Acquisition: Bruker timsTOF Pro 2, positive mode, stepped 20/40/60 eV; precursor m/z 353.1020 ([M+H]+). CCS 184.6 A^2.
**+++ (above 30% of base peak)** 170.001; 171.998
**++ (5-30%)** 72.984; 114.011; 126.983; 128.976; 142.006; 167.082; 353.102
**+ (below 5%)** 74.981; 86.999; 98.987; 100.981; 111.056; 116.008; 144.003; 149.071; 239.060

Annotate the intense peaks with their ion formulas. 170.001 C7H5ClNO2+, 149.071 C8H9N2O+, 142.006 C6H5ClNO+, 114.011 C5H5ClN+. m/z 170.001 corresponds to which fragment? C7H5ClNO2+. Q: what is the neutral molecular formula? C15H17ClN4O4. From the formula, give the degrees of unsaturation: 9. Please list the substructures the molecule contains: amide, methoxy, pyridine, pyrazole, aryl chloride. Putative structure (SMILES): COc1ncc(C(=O)NC2COCC2Oc2cnn(C)c2)cc1Cl.
